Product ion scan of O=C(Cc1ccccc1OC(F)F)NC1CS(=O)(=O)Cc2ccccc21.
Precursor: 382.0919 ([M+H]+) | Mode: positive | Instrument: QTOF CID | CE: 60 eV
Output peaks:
{"peaks": [[77.0392, 4], [79.0547, 11, "C6H7+"], [83.0296, 9], [91.0554, 26], [106.0660, 6], [107.0497, 17], [109.0456, 100], [115.0553, 46], [116.0642, 4], [117.0708, 77], [135.0441, 12, "C8H7O2+"], [157.0468, 10, "C8H7F2O+"]]}
